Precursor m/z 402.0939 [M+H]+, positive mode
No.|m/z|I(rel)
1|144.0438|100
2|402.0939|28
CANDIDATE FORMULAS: C19H19N3O3S2 (-0.4 ppm), C18H19Cl2F2N3O (-1.7 ppm), C12H16F4N5O4P (-2.4 ppm); 91 CHNOPSFCl formulas within 5 ppm
FORMULA: C19H19N3O3S2
RDBE: 12
GROUPS: amide, sulfonamide, benzene ring, indole, piperidine, pyrrolidine, thiophene
SMILES: O=C(c1ccc2cc[nH]c2c1)N1CC2CC1CC2NS(=O)(=O)c1cccs1
INSTRUMENT: Orbitrap ID-X
COLLISION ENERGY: NCE 20
